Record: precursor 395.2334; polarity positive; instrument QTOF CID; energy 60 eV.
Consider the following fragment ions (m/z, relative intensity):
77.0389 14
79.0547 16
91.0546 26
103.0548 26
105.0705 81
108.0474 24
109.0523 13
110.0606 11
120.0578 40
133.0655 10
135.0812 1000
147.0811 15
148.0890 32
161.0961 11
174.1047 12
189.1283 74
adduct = [M+H]+
neutral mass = 394.2256
precursor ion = C24H31N2O3+
fragments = 189.1283 C13H17O+; 135.0812 C9H11O+; 105.0705 C8H9+
formula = C24H30N2O3
rdbe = 11
groups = amide, methoxy, benzene ring, pyridine, pyrrolidine
smiles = c1(OC)cc(C2(C(=O)N3CCC(OCc4ccncc4)C3)CCCC2)ccc1C
